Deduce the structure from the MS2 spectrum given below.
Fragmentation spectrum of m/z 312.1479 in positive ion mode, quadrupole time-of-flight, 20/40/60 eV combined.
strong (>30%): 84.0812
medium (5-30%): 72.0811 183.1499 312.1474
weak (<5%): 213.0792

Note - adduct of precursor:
[M+H]+
Ion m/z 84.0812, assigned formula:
C5H10N+
Which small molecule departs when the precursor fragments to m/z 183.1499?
C5H4ClNO
Molecular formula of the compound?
C15H22ClN3O2
SMILES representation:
CCCC(N)C(=O)N1CCCC(Oc2ccc(Cl)cn2)C1
